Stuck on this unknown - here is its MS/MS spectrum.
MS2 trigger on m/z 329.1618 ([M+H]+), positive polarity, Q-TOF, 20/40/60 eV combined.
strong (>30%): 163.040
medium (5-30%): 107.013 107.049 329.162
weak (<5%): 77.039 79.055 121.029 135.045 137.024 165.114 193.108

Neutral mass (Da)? 328.1535
Calculated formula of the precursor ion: C17H21N4O3+
Key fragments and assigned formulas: 163.040 C9H7O3+, 107.049 C7H7O+, 107.013 C6H3O2+
Write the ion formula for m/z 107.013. C6H3O2+
Identify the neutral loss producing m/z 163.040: C8H14N4
Do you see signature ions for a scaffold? 77.039 = phenyl
What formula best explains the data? C17H20N4O3
In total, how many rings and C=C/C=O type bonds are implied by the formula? 10
Detected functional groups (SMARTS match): amide; benzene ring; piperidine
Structure, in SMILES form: Cn1cnnc1C1CCN(C(=O)c2cccc3c2OCCO3)CC1
